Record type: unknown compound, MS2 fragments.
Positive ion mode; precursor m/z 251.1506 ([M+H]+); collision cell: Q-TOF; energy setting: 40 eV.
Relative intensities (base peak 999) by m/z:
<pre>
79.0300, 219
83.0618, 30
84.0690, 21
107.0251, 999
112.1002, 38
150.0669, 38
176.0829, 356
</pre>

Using [M+H]+, the arithmetic 251.1506 - 1.0073 gives 250.1433 Da for M.
7 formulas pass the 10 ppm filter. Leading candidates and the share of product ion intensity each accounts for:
C12H18N4O2 +1.4 ppm, 100%
C9H19FN4O3 -3.2 ppm, 100%
C7H19ClN8 +4.8 ppm, 87%
C10H23N2O3P -5.2 ppm, 100%
C11H23ClN2O2 -5.9 ppm, 85%
Tied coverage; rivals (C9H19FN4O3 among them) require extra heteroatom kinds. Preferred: C12H18N4O2, +1.4 ppm, RDBE 6.
Breaking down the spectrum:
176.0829 C9H10N3O+, loss of C3H9NO
150.0669 C7H8N3O+, loss of C5H11NO
112.1002 C6H12N2+, loss of C6H7N2O2
107.0251 C5H3N2O+, loss of C7H16N2O
79.0300 C4H3N2+, loss of C8H16N2O2
The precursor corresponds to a C12H18N4O2 species with structure c1(C(=O)N2CCN(CCOC)CC2)cncnc1.
